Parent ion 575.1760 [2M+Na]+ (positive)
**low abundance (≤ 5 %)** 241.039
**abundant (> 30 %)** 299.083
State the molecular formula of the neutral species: C14H16N2O2S
Sum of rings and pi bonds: 8
MS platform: Bruker timsTOF Pro 2
CE: 60 eV
Collision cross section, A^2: 247.2
